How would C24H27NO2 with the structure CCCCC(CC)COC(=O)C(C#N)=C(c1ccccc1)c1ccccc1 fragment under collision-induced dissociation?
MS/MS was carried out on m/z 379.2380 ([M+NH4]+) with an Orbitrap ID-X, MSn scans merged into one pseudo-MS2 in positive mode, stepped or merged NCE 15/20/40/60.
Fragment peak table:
peak_mz     I(rel) (%)
-----------------------
95.0491     10
105.0334    35
176.0621    28
177.0698    15
203.0729    32
204.0807    47
232.0755    100
250.0859    49
